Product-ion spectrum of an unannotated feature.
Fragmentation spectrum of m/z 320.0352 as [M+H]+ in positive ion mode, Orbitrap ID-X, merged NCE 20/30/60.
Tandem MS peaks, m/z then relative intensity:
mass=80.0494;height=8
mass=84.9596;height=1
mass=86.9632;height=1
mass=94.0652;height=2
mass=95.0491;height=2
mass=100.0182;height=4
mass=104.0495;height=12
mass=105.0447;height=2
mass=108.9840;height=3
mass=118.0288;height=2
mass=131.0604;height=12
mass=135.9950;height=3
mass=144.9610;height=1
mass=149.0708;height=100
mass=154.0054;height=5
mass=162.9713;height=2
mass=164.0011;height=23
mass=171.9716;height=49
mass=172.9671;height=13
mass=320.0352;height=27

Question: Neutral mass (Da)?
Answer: 319.0279
Question: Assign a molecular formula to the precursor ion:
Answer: C15H12Cl2N3O+
Question: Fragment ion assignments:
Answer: 171.9716 C7H4Cl2N+; 149.0708 C8H9N2O+; 104.0495 C7H6N+
Question: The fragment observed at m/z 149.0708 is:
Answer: C8H9N2O+
Question: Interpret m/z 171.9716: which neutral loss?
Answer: C8H8N2O
Question: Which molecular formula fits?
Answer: C15H11Cl2N3O
Question: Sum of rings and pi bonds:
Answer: 11
Question: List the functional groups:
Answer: nitrile, benzene ring, pyridine, aryl chloride
Question: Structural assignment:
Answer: Cc1cc(C)n(N=Cc2c(Cl)cccc2Cl)c(=O)c1C#N
Question: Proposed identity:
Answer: 1-[(2,6-dichlorobenzylidene)amino]-4,6-dimethyl-2-oxo-1,2-dihydropyridine-3-carbonitrile
